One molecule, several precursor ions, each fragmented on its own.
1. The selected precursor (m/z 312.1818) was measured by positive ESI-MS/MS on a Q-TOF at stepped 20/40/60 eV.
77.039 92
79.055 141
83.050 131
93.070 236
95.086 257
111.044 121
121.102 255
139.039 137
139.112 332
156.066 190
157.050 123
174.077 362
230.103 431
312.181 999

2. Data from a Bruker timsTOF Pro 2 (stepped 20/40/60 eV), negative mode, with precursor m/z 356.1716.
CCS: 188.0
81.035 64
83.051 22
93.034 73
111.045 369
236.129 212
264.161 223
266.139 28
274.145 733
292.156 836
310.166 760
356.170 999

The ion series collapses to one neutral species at 311.1745 from 312.1818 as [M+H]+; 311.1734 from 356.1716 as [M+HCOO]-.
formula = C16H25NO5
fragments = from the [M+H]+ precursor, 230.103 C10H16NO5+, 174.077 C7H12NO4+, 139.112 C9H15O+, 121.102 C9H13+, 95.086 C7H11+
smiles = O=C(NC1CCOC2(CCCC2)C1)C1=CC(O)C(O)C(O)C1
